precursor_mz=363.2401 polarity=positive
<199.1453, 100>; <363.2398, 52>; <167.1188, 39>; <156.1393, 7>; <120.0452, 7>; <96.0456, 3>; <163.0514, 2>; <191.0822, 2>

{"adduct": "[M+H]+", "formula": "C19H30N4O3", "groups": "methoxy; tertiary amine; urea; pyridine; piperidine; pyrrolidine", "smiles": "COCCN1CCC(CNC(=O)N2CCC(Oc3cccnc3)C2)CC1", "instrument": "Bruker timsTOF Pro 2", "collision_energy": "stepped 20/40/60 eV", "ccs": "180.2"}
